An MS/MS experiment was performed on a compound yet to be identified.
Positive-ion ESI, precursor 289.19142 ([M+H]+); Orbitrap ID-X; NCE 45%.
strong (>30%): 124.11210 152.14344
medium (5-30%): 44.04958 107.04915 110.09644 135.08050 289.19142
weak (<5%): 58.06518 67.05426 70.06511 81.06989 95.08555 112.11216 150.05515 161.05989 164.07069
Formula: C17H24N2O2
Groups: amide; tertiary amine; benzene ring; pyrrolidine
Smiles: NC(=O)c1ccc(OCCCN2CC3CCCC3C2)cc1
